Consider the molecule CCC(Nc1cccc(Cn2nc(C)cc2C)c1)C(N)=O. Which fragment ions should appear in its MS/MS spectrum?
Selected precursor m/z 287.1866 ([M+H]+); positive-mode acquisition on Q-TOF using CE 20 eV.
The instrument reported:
191.119 <100> C11H15N2O+
287.187 <67> C16H23N4O+
146.097 <53> C10H12N+
242.166 <52> C15H20N3+
147.105 <39> C10H13N+
163.124 <5> C10H15N2+
